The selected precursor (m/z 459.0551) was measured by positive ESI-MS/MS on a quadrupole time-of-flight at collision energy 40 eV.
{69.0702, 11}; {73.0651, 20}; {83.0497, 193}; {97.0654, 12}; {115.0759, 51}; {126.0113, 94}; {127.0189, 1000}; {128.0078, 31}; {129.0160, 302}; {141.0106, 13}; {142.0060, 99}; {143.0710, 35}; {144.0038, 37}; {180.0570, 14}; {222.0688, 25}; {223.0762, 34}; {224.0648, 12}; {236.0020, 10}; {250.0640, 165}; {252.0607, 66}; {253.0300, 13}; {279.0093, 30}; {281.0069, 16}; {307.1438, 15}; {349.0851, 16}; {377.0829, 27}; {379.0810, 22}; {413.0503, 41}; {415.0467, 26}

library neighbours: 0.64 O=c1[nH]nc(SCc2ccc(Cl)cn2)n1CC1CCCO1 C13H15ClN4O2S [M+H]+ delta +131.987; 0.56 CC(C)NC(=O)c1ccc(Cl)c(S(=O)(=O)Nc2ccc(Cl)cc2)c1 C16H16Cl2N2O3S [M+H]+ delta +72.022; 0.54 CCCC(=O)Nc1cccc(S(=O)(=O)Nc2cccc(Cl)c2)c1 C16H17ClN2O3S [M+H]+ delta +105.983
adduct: [M+H]+
formula: C19H20Cl2N2O5S
precursor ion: C19H21Cl2N2O5S+
groups: carboxylic acid; amide; aniline nitrogen; sulfonamide; benzene ring; aryl chloride
smiles: CC(C)(CC(=O)O)CC(=O)Nc1ccc(Cl)c(S(=O)(=O)Nc2cccc(Cl)c2)c1
name: 4-({4-chloro-3-[(3-chlorophenyl)sulfamoyl]phenyl}carbamoyl)-3,3-dimethylbutanoic acid
